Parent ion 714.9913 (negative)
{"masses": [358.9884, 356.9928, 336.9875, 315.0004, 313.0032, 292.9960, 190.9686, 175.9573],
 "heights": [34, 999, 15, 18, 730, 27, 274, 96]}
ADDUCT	[2M-H]-
FORMULA	C11H10ClF3N2O4S
FRAGMENTS	190.9686 C5H4ClN2O2S-
RDBE	6
SMILES	C(=O)(O)C1CN(S(=O)(=O)c2cncc(Cl)c2)CC1C(F)(F)F
NAME	(3S,4S)-1-[(5-chloropyridin-3-yl)sulfonyl]-4-(trifluoromethyl)pyrrolidine-3-carboxylic acid
INSTRUMENT	Bruker timsTOF Pro 2
COLLISION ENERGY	stepped 20/40/60 eV
CCS	236.9
